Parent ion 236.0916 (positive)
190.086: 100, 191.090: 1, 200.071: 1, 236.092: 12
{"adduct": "[M+H]+", "formula": "C12H13NO4", "smiles": "CC(O)(CN1Cc2ccccc2C1=O)C(=O)O", "instrument": "Orbitrap ID-X", "collision_energy": "20% (normalized)"}
